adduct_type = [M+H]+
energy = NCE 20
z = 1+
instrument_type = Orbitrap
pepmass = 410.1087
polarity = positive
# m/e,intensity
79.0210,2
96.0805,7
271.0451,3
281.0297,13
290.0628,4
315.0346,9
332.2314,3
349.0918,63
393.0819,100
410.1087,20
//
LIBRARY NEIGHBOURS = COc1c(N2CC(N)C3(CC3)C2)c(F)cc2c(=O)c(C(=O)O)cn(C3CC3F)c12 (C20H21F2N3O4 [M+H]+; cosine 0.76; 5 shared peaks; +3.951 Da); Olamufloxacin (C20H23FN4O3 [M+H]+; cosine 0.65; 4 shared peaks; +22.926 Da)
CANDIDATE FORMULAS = C9H19ClF3N9O2S (-2.2 ppm), C19H18ClF2N3O3 (+2.3 ppm), C14H24ClF3NO5P (-4.5 ppm), C15H24Cl2F3NO4 (-4.9 ppm); 99 CHNOPSFCl formulas within 5 ppm
FORMULA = C19H18ClF2N3O3
CLASS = Quinoline carboxylic acids
SMILES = C1N(c2c(F)cc3c(=O)c(C(=O)O)cn(C4CC4F)c3c2Cl)CC(N)C12CC2
NAME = Sitafloxacin
